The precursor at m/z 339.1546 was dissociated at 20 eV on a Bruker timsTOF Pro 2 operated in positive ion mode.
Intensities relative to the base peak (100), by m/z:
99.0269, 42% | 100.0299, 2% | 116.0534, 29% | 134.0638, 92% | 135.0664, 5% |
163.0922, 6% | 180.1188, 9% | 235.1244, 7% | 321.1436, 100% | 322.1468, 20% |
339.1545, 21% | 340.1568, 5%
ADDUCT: [M+H]+
PRECURSOR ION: C17H24FN2O2S+
FRAGMENTS: 321.1436 C17H22FN2OS+, 235.1244 C13H16FN2O+, 180.1188 C11H15FN+, 134.0638 C5H12NOS+, 116.0534 C5H10NS+
FORMULA: C17H23FN2O2S
GROUPS: alcohol; urea; thioether; benzene ring; aryl fluoride
SMILES: O=C(NCC1(O)CCSC1)NCC1(c2ccc(F)cc2)CCC1
